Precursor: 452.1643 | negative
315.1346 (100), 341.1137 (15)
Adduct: [M-H]-
Neutral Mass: 453.1713
Candidate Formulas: C25H20FN7O (+0.5 ppm), C25H23N7S (-4.4 ppm), C13H30ClF2N7O4S (-4.6 ppm); 110 CHNOPSFCl formulas within 5 ppm
Formula: C25H20FN7O
Smiles: Cn1cc(-c2ccc3c(Nc4cccc(NC(=O)Nc5cccc(F)c5)c4)ncnc3c2)cn1
Name: SP-96
Instrument: Orbitrap ID-X
Collision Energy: NCE 30%
